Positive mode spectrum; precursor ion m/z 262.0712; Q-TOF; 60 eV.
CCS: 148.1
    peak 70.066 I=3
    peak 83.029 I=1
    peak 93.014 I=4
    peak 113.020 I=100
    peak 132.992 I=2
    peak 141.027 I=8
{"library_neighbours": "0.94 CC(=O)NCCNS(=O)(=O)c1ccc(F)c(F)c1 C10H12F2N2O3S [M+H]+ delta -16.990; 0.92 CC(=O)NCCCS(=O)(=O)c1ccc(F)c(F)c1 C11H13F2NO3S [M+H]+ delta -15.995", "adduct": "[M+H-H2O]+", "neutral_mass": "279.0741", "formula": "C11H15F2NO3S", "fragments": "113.020 C6H3F2+", "smiles": "CCCC(O)CNS(=O)(=O)c1cc(F)cc(F)c1", "name": "3,5-difluoro-N-(2-hydroxypentyl)benzene-1-sulfonamide"}
